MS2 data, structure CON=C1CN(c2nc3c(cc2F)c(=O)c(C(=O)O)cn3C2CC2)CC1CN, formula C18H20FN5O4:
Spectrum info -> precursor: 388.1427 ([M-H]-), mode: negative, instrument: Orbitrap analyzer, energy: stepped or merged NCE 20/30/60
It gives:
65.9980 : 0.048 C3NO-
143.0243 : 1.000
163.0304 : 0.119
183.0429 : 0.042
188.0254 : 0.054
202.0407 : 0.048
207.0203 : 0.985 C12H3N2O2-
247.0516 : 0.627
265.0623 : 0.122
275.0699 : 0.069
288.0786 : 0.062 C14H11FN3O3-
359.1157 : 0.126 C17H16FN4O4-
388.1423 : 0.232 C18H19FN5O4-
